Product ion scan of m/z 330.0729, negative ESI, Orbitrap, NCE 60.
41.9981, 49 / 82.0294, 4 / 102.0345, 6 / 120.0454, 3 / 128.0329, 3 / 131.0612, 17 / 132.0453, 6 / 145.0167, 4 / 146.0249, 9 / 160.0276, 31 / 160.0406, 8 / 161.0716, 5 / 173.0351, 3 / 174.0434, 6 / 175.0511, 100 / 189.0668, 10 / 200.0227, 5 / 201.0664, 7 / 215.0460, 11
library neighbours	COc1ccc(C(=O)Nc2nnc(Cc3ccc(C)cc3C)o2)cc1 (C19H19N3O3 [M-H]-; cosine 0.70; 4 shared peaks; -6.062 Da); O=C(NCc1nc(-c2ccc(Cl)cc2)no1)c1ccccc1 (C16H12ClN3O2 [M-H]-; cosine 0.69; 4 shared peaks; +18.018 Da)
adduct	[M-H]-
candidate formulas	C15H13N3O6 (-0.8 ppm), C12H17ClF3NO4 (+1.1 ppm), C12H14FN3O7 (-4.2 ppm); 33 CHNOPSFCl formulas within 5 ppm
formula	C15H13N3O6
diagnostic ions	41.9981 = cyanate
smiles	C1(N2C(=O)c3cccc(NCC(=O)O)c3C2=O)CCC(=O)NC1=O
name	Thalidomide-NH-CH2-COOH
